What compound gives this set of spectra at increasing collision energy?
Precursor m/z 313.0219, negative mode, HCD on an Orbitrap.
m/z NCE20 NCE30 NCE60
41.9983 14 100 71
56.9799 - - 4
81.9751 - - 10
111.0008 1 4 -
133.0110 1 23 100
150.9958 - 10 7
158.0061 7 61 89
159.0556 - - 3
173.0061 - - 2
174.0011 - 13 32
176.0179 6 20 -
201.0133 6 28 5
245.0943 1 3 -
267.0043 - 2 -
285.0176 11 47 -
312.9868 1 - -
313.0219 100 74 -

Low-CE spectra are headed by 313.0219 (C16H10ClN2OS-); high-CE spectra are headed by 133.0110 (C8H5S-).
Question: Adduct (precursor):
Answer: [M-H]-
Question: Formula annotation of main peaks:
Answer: 201.0133 C10H5N2OS-, 176.0179 C9H6NOS-, 174.0011 C9H4NOS-, 158.0061 C9H4NS-, 133.0110 C8H5S-, 41.9983 CNO-
Question: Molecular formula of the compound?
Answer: C16H11ClN2OS
Question: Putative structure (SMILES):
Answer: O=C(NN=Cc1cccc(Cl)c1)c1csc2ccccc12
